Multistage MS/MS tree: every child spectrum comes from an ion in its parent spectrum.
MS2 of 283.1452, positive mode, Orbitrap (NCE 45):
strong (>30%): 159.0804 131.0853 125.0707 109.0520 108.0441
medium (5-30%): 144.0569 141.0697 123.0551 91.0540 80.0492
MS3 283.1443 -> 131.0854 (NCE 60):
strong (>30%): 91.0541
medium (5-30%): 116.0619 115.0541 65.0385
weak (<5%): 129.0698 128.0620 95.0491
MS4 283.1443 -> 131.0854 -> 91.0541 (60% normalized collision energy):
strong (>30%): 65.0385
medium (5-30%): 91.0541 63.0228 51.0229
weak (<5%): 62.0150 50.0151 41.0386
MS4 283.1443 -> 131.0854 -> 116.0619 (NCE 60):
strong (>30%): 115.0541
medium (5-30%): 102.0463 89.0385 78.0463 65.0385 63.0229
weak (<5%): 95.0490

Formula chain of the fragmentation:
C17H19N2O2+ -(C7H8N2O2)-> C10H11+ -(C3H4)-> C7H7+
C17H19N2O2+ -(C7H8N2O2)-> C10H11+ -(CH3)-> C9H8+
Name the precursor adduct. [M+H]+
Which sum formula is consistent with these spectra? C17H18N2O2
Structural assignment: CC1(c2ccccc2)CC1C(=O)NCc1cncc(O)c1
